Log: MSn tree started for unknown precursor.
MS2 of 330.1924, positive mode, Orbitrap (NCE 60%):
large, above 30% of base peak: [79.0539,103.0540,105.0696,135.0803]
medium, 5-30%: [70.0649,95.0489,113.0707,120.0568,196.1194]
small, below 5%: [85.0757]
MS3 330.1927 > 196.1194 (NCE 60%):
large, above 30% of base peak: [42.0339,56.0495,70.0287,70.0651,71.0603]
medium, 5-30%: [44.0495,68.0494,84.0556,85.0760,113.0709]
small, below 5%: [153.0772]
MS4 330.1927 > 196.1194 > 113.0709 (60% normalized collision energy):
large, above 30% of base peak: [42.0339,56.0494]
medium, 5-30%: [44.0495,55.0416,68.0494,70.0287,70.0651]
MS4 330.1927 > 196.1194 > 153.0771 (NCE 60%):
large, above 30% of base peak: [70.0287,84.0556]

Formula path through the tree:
C17H24N5O2+ -(C9H10O)-> C8H14N5O+ -(C3H5N3)-> C5H9N2O+
C17H24N5O2+ -(C9H10O)-> C8H14N5O+ -(C2H5N)-> C6H9N4O+
- What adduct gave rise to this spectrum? [M+H]+
- Molecular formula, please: C17H23N5O2
- Structural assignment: COc1cccc(C(C)N2CCN(C(=O)c3cnnn3C)CC2)c1
